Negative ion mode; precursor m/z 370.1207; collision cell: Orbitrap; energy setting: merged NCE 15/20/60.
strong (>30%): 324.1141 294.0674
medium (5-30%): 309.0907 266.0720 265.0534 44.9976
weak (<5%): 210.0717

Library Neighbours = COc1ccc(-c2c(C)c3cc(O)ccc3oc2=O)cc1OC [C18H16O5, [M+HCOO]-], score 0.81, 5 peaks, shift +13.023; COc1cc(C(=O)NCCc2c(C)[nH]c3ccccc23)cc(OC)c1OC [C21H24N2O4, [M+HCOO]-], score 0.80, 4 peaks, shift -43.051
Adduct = [M+HCOO]-
Candidate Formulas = C10H17F6N3O2 (0.0 ppm), C18H16FN3O2 (-0.5 ppm), C10H20FN5O4S (+1.5 ppm), C12H21ClF5NO (-2.1 ppm), C11H13F2N9O (+4.3 ppm); 24 CHNOPSFCl formulas within 5 ppm
Formula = C18H16FN3O2
Fragments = 324.1141 C18H15FN3O2-
Class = Phenol ethers / Anisoles
Groups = methoxy; aniline nitrogen; benzene ring; pyrazole; aryl fluoride
Smiles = c1(Nc2cccc(F)c2)n[nH]c2c1Cc1cc(OC)c(OC)cc1-2
